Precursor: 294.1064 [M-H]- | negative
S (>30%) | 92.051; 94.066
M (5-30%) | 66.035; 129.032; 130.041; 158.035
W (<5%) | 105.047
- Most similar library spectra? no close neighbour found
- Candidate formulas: C9H21N5O2S2 (0.0 ppm), C14H15F2N3O2 (+1.5 ppm), C9H13N9O3 (-1.6 ppm), C12H20F2NO3P (-4.1 ppm), C9H15F6N3O (+5.9 ppm); 28 CHNOPSFCl formulas within 10 ppm
- Chemical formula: C14H15F2N3O2
- Main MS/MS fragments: 158.035 C8H4N3O-, 130.041 C7H4N3-, 94.066 C6H8N-, 92.051 C6H6N-, 66.035 C4H4N-
- Putative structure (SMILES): N#CC1(C(=O)Nc2cccc(OCC(F)F)n2)CCCC1
- Instrument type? Bruker timsTOF Pro 2
- Which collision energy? 60 eV
- Collision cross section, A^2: 167.6
